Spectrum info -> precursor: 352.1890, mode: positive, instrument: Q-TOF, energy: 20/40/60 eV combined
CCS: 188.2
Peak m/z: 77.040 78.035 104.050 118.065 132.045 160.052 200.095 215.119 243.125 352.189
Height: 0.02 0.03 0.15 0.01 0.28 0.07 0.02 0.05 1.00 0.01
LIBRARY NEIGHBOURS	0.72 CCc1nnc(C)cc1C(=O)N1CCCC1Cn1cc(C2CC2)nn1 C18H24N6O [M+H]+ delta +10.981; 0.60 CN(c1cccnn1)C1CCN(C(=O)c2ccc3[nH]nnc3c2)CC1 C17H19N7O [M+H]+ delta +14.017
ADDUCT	[M+H]+
NEUTRAL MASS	351.1808
FORMULA	C18H21N7O
RDBE	12
SMILES	Cn1nnc2ccc(C(=O)N3CCCC3Cn3cc(C4CC4)nn3)cc21
NAME	6-[(2S)-2-[(4-cyclopropyl-1H-1,2,3-triazol-1-yl)methyl]pyrrolidine-1-carbonyl]-1-methyl-1H-1,2,3-benzotriazole
